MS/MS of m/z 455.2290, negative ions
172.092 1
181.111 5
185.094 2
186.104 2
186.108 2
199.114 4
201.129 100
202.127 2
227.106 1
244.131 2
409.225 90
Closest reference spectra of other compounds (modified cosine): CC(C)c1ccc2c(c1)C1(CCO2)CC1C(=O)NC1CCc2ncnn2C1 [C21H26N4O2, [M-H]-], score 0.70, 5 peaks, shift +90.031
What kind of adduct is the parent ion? [M+HCOO]-
Which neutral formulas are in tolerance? C23H30N4O3 (-2.4 ppm), C22H38Cl2F2 (-2.6 ppm), C21H35ClN4S (+9.0 ppm); 67 CHNOPSFCl formulas within 10 ppm
Formula: C23H30N4O3
Q: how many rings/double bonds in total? 11
What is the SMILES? c1cc2c(cc1C(C)C)C1(CCO2)CC1C(=O)NC1CCc2nc(COC)nn2C1
MS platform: Bruker timsTOF Pro 2
Energy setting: stepped 20/40/60 eV
Collision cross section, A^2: 222.3
